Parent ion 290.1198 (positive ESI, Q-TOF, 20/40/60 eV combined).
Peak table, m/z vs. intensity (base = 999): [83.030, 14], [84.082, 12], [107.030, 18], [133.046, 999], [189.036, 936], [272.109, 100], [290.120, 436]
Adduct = [M+H]+
Formula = C16H16FNO3
Smiles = O=C(c1ccc(-c2ccc(F)cc2)o1)N1CCC(O)CC1
